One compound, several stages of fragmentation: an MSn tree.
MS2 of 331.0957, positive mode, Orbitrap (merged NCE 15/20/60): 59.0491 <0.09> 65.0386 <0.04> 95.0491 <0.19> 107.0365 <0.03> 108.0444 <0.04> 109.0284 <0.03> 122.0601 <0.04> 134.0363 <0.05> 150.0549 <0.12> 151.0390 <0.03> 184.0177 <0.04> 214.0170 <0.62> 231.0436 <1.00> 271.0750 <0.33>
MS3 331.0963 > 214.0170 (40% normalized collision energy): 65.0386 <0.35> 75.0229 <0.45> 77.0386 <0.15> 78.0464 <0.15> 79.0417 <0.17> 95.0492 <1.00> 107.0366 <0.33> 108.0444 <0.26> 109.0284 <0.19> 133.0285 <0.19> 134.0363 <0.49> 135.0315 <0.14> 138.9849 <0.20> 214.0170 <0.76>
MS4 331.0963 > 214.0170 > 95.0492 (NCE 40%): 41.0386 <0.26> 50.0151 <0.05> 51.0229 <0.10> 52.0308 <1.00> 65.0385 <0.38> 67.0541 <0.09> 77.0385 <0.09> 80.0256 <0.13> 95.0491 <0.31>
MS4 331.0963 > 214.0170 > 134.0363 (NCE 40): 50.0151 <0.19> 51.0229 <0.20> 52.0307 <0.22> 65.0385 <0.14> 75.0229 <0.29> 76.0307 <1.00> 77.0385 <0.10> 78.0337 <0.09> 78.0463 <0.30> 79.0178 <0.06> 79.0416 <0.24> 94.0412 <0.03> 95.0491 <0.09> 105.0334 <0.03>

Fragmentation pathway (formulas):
C13H19N2O6S+ -(C5H11NO2)-> C8H8NO4S+ -(H2NO2S)-> C8H6O2+
ADDUCT: [M+H]+
FORMULA: C13H18N2O6S
SMILES: COc1ccc(S(=O)(=O)NC(C)(C)CC(=O)O)cc1C(N)=O
